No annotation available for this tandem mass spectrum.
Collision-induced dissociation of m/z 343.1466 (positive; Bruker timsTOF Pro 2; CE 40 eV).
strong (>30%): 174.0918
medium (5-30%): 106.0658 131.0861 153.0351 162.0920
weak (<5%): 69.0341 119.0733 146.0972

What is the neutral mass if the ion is [M+H]+? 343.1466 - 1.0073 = 342.1393 Da.
Mass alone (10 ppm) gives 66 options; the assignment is C19H19FN2O3, error +4.0 ppm, RDBE 11.
Working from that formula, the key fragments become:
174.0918 C11H12NO+, loss of C8H8FNO2
153.0351 C8H6FO2+, loss of C11H14N2O
Hence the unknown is COc1ccc(C(=O)NCc2ccc(N3CCCC3=O)cc2)c(F)c1, corresponding to C19H19FN2O3.
